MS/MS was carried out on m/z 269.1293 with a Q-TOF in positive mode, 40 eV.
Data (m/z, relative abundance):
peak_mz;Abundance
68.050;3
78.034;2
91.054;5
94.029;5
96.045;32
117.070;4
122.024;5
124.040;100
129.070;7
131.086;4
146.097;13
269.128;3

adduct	[M+H]+
formula	C16H16N2O2
groups	amide; phenol; benzene ring; pyridine; pyrrolidine
smiles	C1(c2ccccc2)CCN(C(=O)c2cncc(O)c2)C1
